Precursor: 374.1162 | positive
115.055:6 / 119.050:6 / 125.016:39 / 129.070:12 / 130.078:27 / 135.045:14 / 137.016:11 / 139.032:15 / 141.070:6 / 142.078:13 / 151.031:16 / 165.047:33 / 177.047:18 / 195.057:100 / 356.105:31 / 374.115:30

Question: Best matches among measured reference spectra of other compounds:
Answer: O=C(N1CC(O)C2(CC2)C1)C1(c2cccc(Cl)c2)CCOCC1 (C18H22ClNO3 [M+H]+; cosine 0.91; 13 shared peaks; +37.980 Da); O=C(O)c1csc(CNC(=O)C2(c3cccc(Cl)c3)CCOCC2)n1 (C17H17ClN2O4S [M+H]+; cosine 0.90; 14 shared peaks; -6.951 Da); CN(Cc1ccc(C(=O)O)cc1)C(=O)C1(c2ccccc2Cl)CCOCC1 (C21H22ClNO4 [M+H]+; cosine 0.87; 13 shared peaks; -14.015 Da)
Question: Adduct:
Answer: [M+H]+
Question: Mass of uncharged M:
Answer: 373.1081
Question: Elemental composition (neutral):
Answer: C20H20ClNO4
Question: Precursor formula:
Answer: C20H21ClNO4+
Question: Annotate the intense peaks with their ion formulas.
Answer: 356.105 C20H19ClNO3+, 195.057 C11H12ClO+, 177.047 C11H10Cl+, 165.047 C10H10Cl+, 151.031 C9H8Cl+, 139.032 C8H8Cl+, 130.078 C10H10+, 125.016 C7H6Cl+
Question: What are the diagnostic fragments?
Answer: 125.016 = chlorobenzyl
Question: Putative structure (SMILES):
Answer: O=C(O)c1cccc(CNC(=O)C2(c3cccc(Cl)c3)CCOCC2)c1
Question: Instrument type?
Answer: Bruker timsTOF Pro 2
Question: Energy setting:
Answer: 20/40/60 eV combined
Question: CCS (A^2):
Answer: 184.0
